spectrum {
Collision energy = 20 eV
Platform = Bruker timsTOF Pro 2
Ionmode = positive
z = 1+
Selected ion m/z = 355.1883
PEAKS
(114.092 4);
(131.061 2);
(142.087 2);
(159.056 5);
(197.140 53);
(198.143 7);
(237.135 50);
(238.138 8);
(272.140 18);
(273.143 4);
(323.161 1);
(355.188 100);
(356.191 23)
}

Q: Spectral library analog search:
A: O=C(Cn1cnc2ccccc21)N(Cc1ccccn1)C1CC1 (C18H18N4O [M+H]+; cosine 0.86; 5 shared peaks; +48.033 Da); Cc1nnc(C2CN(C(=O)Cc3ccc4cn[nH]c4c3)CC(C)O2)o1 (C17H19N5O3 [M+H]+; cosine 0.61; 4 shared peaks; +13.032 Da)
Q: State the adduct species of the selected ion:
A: [M+H]+
Q: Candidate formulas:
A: C18H22N6O2 (+1.7 ppm), C18H24F6 (+7.9 ppm), C15H32ClN2O3P (-8.1 ppm); 52 CHNOPSFCl formulas within 10 ppm
Q: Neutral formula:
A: C18H22N6O2
Q: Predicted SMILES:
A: n1c2ccccc2cn1CC(=O)N1CC(OC)CC1Cn1ccc(N)n1
